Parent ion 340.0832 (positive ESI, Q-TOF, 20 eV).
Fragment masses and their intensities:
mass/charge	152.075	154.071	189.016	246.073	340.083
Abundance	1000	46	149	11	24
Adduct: [M+H]+
Precursor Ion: C13H17F3NO4S+
Formula: C13H16F3NO4S
Smiles: CCS(=O)(=O)CCN(C)C(=O)c1ccc(C(F)(F)F)cc1O
